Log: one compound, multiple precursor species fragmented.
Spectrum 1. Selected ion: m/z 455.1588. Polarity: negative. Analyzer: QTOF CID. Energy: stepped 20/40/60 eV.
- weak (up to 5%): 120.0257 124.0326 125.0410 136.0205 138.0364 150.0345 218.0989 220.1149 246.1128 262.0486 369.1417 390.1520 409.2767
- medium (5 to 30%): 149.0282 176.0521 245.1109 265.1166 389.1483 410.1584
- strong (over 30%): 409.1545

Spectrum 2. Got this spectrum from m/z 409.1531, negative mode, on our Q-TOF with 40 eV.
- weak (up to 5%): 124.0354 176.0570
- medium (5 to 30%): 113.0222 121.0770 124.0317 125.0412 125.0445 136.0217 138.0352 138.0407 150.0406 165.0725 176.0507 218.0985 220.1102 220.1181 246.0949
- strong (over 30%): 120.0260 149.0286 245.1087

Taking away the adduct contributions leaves 410.1606 from 455.1588 as [M+HCOO]-; 410.1604 from 409.1531 as [M-H]-.
1. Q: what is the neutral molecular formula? C21H22F4N2O2
2. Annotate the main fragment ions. from the [M-H]- precursor, 246.0949 C14H13FNO2-, 218.0985 C13H13FNO-, 165.0725 C10H10FO-, 149.0286 C8H4FNO-, 120.0260 C7H3FN-
3. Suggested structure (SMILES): CC(C)(CCC(=O)NCc1ccc(F)cc1F)C(=O)NCc1ccc(F)cc1F
